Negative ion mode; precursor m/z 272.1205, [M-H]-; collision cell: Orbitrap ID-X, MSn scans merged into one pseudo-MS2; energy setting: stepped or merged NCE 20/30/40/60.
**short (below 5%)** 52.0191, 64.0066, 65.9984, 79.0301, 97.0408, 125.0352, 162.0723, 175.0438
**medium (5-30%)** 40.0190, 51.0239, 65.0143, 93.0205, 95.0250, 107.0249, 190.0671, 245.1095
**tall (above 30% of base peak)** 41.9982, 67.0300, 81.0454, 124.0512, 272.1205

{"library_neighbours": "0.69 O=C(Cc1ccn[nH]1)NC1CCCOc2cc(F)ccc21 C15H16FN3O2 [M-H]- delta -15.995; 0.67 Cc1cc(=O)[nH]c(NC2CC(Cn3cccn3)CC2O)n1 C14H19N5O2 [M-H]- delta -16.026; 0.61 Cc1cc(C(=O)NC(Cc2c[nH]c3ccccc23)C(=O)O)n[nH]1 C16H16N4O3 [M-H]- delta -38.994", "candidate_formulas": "C15H16FN3O (+0.1 ppm), C7H18ClF2N7 (-0.9 ppm), C17H20ClN (-2.4 ppm), C7H20FN5O3S (+2.5 ppm), C10H16F5N3 (+4.9 ppm); 7 CHNOPSFCl formulas within 5 ppm", "formula": "C15H16FN3O", "fragments": "124.0512 C5H6N3O-; 107.0249 C5H3N2O-; 81.0454 C4H5N2-; 67.0300 C3H3N2-; 41.9982 CNO-", "smiles": "CC1(c2ccc(F)cc2)CC1NC(=O)Cc1ccn[nH]1"}
